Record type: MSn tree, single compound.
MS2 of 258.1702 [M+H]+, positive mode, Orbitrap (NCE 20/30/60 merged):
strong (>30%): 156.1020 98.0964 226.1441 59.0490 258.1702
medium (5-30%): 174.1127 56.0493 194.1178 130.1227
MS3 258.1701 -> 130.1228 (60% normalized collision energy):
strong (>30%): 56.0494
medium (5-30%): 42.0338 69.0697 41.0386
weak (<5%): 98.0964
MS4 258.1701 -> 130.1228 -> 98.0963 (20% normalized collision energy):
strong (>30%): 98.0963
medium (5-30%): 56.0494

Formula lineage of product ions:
C13H24NO4+ -(C6H8O3)-> C7H16NO+ -(CH4O)-> C6H12N+
Question: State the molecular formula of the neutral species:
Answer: C13H23NO4
Question: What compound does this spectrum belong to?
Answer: methyl 2-(3-methoxy-4-methylpiperidine-1-carbonyl)butanoate
Question: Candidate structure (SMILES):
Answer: O=C(C(CC)C(=O)OC)N1CCC(C)C(OC)C1
